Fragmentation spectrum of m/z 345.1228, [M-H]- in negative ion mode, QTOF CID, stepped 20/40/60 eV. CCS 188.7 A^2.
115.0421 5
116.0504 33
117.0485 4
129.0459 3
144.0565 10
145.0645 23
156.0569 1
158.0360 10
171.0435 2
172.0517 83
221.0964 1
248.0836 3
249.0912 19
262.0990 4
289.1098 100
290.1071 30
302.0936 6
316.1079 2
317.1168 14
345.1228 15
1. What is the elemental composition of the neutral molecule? C17H14N8O
2. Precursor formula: C17H13N8O-
3. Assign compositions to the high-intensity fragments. 262.0990 C16H12N3O-; 172.0517 C9H6N3O-; 144.0565 C8H6N3-; 129.0459 C8H5N2-; 116.0504 C8H6N-; 115.0421 C8H5N-
4. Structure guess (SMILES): c1cn(-c2ccc(C(=O)Nc3ccc(-n4cnnn4)c(C)c3)cc2)nn1
